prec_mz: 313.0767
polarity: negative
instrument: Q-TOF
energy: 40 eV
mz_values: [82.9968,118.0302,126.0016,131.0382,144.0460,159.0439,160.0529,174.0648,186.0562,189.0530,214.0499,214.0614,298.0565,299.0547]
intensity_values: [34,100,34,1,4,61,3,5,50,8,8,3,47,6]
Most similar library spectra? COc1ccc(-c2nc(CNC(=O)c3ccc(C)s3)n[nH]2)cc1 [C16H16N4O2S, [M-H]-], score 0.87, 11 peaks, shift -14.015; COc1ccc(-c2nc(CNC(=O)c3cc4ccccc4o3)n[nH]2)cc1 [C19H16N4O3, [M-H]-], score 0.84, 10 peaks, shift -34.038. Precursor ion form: [M-H]-. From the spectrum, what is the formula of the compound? C15H14N4O2S. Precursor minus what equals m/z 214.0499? C5H7S. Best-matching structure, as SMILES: COc1ccc(-c2nc(CNC(=O)c3cccs3)n[nH]2)cc1.
